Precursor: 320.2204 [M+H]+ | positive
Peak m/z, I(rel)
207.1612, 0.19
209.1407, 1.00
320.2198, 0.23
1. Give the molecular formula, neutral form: C15H25N7O
2. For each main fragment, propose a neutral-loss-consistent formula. 209.1407 C10H17N4O+; 207.1612 C11H19N4+
3. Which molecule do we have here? 2-[3-(methoxymethyl)-1H-1,2,4-triazol-5-yl]-1-{[1-(propan-2-yl)-1H-1,2,4-triazol-5-yl]methyl}piperidine
4. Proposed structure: COCc1n[nH]c(C2CCCCN2Cc2ncnn2C(C)C)n1
5. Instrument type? Bruker timsTOF Pro 2
6. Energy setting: 20 eV
